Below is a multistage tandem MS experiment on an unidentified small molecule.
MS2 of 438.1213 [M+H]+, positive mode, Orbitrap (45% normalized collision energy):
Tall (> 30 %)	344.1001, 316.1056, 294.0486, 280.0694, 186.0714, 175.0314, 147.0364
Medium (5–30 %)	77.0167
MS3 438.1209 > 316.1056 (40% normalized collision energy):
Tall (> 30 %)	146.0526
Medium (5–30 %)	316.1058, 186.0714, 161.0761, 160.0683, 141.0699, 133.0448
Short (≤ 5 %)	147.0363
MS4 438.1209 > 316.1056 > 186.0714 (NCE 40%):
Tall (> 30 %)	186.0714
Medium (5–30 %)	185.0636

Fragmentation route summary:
C19H19F3N5O2S+ -(C2H6N2O2S)-> C17H13F3N3+ -(C5H4F2N2)-> C12H9FN+
Formula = C19H18F3N5O2S
Smiles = O1CC2(c3cc(NC(=O)c4cnc(C(F)F)cn4)ccc3F)N=C(N)SCC2C1C
Name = Elenbecestat
